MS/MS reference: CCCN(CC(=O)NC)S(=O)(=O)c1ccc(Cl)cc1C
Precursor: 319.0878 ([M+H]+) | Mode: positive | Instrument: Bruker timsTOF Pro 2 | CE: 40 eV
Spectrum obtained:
strong (>30%): 72.081 125.016
medium (5-30%): 89.039 188.977
weak (<5%): 98.999 153.021
CCS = 169.2
